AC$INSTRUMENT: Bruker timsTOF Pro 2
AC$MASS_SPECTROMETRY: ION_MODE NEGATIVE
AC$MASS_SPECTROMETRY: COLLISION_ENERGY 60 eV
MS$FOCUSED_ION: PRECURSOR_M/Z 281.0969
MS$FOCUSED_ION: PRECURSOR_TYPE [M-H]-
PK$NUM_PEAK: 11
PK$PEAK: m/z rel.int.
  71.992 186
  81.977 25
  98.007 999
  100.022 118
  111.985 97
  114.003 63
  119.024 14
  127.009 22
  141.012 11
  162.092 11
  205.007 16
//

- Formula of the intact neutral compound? C13H18N2O3S
- Proposed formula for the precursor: C13H17N2O3S-
- 2D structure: Cc1nscc1C(=O)NC1(C(=O)O)CCCCCC1
- So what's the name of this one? 1-(3-methyl-1,2-thiazole-4-amido)cycloheptane-1-carboxylic acid
